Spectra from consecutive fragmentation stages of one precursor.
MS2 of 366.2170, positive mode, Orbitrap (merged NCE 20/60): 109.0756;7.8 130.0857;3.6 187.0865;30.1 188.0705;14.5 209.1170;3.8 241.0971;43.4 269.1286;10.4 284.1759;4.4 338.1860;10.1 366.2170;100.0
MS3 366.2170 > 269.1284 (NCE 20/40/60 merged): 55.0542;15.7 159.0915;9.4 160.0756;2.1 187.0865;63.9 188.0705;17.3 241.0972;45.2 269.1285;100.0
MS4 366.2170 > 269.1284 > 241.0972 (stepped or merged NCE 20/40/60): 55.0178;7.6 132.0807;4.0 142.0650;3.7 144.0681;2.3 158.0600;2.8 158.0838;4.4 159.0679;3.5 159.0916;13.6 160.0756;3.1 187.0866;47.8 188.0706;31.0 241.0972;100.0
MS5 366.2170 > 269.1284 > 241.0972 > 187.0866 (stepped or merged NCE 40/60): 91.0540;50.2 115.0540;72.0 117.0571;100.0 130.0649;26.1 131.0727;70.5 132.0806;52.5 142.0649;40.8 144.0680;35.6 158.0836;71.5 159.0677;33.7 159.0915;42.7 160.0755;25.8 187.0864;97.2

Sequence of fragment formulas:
C22H28N3O2+ -(C6H11N)-> C16H17N2O2+ -(C2H4)-> C14H13N2O2+ -(C3H2O)-> C11H11N2O+
1. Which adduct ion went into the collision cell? [M+H]+
2. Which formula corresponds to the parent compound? C22H27N3O2
3. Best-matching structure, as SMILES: Cc1ccc2c(C(=O)N3CCCCCC3)cc(NC(=O)C3CCC3)cc2n1
4. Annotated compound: N-[5-(AZEPANE-1-CARBONYL)-2-METHYLQUINOLIN-7-YL]CYCLOBUTANECARBOXAMIDE
